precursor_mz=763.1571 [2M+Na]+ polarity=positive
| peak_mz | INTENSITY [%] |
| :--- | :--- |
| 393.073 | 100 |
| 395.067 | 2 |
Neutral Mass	370.0833
Formula	C18H15ClN4O3
Precursor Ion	C36H30Cl2N8NaO6+
Instrument	Bruker timsTOF Pro 2
Collision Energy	20 eV
Ccs	281.8
